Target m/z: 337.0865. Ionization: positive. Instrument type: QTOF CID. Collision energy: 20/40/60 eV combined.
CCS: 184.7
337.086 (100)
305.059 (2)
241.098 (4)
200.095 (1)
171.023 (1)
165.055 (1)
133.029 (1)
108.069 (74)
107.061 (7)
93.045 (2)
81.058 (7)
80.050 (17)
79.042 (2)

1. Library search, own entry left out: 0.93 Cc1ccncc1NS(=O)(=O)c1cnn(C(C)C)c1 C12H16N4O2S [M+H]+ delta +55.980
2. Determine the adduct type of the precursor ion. [M+H]+
3. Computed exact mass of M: 336.0780
4. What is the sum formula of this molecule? C15H16N2O5S
5. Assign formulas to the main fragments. 108.069 C6H8N2+; 107.061 C6H7N2+; 80.050 C5H6N+
6. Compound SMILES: COC(=O)c1ccc(S(=O)(=O)Nc2ccncc2C)cc1OC
